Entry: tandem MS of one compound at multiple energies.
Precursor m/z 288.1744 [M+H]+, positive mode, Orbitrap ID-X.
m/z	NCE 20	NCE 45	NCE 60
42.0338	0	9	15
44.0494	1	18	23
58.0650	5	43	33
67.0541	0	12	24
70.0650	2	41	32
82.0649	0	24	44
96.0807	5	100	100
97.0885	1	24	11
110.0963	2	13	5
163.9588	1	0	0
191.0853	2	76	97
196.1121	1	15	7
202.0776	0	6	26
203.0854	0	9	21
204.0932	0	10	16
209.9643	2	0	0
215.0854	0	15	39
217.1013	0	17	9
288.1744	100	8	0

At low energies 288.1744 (C21H22N+) dominates the spectrum; 96.0807 (C6H10N+) does so at high energies.
1. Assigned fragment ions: 217.1013 C17H13+, 215.0854 C17H11+, 204.0932 C16H12+, 203.0854 C16H11+, 202.0776 C16H10+, 196.1121 C14H14N+, 191.0853 C15H11+, 110.0963 C7H12N+
2. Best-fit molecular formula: C21H21N
3. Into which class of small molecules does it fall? Dibenzocycloheptenes
4. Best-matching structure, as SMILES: CN1CCC(=C2c3ccccc3C=Cc3ccccc32)CC1
5. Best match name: Cyproheptadine
